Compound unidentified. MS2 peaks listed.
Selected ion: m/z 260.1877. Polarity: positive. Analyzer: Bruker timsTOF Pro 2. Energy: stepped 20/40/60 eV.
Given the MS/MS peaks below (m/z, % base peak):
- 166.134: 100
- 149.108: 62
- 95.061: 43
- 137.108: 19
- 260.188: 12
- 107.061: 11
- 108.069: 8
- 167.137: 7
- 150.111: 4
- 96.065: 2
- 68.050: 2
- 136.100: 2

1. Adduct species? [M+H]+
2. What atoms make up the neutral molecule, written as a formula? C14H21N5
3. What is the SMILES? Cc1n[nH]cc1CNCCc1cn2c(n1)CCCC2
